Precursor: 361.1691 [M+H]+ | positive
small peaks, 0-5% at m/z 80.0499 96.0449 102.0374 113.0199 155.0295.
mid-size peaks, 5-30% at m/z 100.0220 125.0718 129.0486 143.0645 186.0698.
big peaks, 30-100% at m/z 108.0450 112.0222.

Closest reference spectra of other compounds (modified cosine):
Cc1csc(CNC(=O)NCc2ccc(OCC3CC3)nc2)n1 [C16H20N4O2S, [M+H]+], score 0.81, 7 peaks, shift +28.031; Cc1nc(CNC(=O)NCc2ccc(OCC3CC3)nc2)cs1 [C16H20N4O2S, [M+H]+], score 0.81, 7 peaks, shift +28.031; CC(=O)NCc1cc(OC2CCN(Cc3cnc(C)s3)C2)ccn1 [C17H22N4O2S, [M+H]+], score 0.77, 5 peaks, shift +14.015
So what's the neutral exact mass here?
360.1620
Possible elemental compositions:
C18H24N4O2S (-0.5 ppm), C12H27Cl2FN6O (+3.0 ppm), C14H25F4N2O2P (+7.9 ppm); 73 CHNOPSFCl formulas within 10 ppm
What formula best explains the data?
C18H24N4O2S
Precursor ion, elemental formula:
C18H25N4O2S+
Main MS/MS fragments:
143.0645 C6H11N2S+; 129.0486 C5H9N2S+; 112.0222 C5H6NS+; 108.0450 C6H6NO+; 100.0220 C4H6NS+
Rings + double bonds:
9
Identify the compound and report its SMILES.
Cc1ncc(CN(C)C(=O)NCc2cccnc2OC2CCCC2)s1
Instrument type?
Bruker timsTOF Pro 2
Collision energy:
40 eV
CCS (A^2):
268.2
